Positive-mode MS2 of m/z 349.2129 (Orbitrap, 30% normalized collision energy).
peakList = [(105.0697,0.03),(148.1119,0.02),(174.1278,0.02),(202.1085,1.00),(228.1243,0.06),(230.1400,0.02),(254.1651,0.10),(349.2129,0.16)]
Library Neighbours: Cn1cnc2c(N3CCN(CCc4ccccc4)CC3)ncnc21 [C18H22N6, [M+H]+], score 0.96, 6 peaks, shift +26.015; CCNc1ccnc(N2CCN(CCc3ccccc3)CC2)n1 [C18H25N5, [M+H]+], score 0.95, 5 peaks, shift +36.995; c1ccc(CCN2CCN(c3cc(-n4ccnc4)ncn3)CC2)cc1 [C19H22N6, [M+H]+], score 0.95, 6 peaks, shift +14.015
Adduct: [M+H]+
Formula: C20H24N6
Precursor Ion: C20H25N6+
Groups: tertiary amine; benzene ring; piperazine; pyrazole; pyrimidine
Smiles: Cc1nc(N2CCN(CCc3ccccc3)CC2)cc(-n2cccn2)n1
